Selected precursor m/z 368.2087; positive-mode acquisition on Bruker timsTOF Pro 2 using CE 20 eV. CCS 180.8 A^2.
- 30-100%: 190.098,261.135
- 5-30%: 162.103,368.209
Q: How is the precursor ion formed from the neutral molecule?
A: [M+H]+
Q: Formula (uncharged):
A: C20H25N5O2
Q: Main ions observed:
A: 261.135 C13H17N4O2+; 190.098 C10H12N3O+; 162.103 C9H12N3+
Q: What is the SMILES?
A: c1(N2CCC(C(=O)N(C)CC(=O)Nc3ccc(C)cc3)CC2)cnccn1
